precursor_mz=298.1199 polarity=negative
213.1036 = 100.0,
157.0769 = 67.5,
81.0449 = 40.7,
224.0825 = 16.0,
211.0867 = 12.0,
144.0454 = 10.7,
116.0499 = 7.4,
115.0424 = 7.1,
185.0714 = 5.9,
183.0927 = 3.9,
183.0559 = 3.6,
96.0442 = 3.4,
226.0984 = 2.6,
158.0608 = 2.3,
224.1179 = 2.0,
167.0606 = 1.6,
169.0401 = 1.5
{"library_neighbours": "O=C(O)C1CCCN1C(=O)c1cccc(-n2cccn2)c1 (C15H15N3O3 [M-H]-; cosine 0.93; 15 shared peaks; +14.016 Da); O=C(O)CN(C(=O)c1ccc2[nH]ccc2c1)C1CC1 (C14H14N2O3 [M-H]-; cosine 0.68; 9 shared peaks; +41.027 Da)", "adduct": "[M-H]-", "formula": "C16H17N3O3", "fragments": "224.0825 C13H10N3O-, 213.1036 C13H13N2O-, 211.0867 C13H11N2O-, 157.0769 C10H9N2-, 81.0449 C4H5N2-", "rdbe": "10", "name": "1-[3-(3-methyl-1H-pyrazol-1-yl)benzoyl]pyrrolidine-2-carboxylic acid", "smiles": "c1ccc(C(=O)N2CCCC2C(=O)O)cc1-n1ccc(C)n1", "instrument": "Bruker timsTOF Pro 2", "collision_energy": "40 eV", "ccs": "173.5"}
